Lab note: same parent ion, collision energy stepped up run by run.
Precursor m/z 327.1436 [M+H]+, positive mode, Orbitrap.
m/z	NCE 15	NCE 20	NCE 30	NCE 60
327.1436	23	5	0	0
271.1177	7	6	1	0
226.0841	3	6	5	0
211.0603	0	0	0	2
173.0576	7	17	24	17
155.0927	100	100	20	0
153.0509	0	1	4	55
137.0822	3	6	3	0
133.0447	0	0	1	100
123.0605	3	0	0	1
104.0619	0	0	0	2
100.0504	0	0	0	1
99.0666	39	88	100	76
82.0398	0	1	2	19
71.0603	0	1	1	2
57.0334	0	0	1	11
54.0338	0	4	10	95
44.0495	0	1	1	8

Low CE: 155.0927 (C6H11N4O+) most intense. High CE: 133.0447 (C9H6F+) most intense.
formula: C15H17F3N4O
smiles: c1c(CNC(=O)CC)nnn1C(C)c1ccc(C(F)(F)F)cc1
